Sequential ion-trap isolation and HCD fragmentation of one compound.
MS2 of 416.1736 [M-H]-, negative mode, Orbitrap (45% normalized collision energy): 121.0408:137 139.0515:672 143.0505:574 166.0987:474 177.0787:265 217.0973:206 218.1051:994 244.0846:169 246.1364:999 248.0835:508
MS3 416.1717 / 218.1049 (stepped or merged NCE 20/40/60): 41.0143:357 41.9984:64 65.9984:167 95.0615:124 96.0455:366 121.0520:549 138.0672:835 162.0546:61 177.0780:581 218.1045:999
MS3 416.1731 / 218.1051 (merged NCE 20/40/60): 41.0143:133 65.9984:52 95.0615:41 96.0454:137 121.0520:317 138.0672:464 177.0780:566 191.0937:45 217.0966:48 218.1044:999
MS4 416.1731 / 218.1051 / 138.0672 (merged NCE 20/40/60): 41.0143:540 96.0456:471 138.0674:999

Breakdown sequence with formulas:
C23H22N5O3-, minus C13H10O2 gives C10H12N5O-
C23H22N5O3-, minus C13H10O2 gives C10H12N5O-
Composition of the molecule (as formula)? C23H23N5O3. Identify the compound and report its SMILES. c1(C)cc(NC(=O)c2c(OCC)ccc3ccccc23)n(-c2nc(=O)cc(CC)[nH]2)n1.
